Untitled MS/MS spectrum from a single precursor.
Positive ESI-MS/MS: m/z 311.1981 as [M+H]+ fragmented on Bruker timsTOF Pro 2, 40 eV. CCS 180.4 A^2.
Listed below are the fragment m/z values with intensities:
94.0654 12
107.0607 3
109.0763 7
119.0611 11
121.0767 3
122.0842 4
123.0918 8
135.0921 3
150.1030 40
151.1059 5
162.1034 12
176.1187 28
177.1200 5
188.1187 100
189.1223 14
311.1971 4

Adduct [M+H]+ -> M = 311.1981 - 1.0073 = 310.1908 Da
Exam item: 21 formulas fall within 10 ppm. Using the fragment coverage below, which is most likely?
C17H22N6 +0.7 ppm, 91%
C14H23FN6O -2.9 ppm, 91%
C16H27ClN4 -5.2 ppm, 51%
C10H27N6O3P +8.4 ppm, 50%
Tie-break: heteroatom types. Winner C17H22N6 (+0.7 ppm, RDBE 10); runner-up C14H23FN6O needs more element kinds.
Formulas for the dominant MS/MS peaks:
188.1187 C11H14N3+, loss of C6H9N3
176.1187 C10H14N3+, loss of C7H9N3
162.1034 C9H12N3+, loss of C8H11N3
150.1030 C8H12N3+, loss of C9H11N3
119.0611 C7H7N2+, loss of C10H16N4
Bond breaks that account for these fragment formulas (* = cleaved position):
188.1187 *CCN(CC*)c1ccnc(C2CC2)n1
119.0611 *c1ccnc(C2CC2)n1
The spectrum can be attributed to 4-[4-(2-cyclopropylpyrimidin-4-yl)piperazin-1-yl]-2,6-dimethylpyrimidine, C17H22N6, N1(c2cc(C)nc(C)n2)CCN(c2ccnc(C3CC3)n2)CC1.
